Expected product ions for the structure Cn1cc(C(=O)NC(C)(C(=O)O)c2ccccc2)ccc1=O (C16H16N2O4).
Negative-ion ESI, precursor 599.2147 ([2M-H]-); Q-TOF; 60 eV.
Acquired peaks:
Ion m/z: 108.045,118.066,146.061,255.114
Relative intensity: 49,4,6,100
assignment: C6H6NO-,C8H8N-,C9H8NO-,C15H15N2O2-
